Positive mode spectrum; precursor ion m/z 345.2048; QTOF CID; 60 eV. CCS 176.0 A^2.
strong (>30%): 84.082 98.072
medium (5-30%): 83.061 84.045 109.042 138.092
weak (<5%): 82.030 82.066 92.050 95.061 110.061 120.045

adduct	[M+H]+
candidate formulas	C16H29ClN4O2 (-1.1 ppm), C17H24N6O2 (+4.2 ppm), C12H25ClN10 (+6.7 ppm), C18H29FO5 (-6.9 ppm), C14H25F5N4 (-7.0 ppm); 33 CHNOPSFCl formulas within 10 ppm
formula	C17H24N6O2
smiles	Cc1nc(C)n(C2CCCN(C(=O)CCc3nc(C4CC4)no3)C2)n1
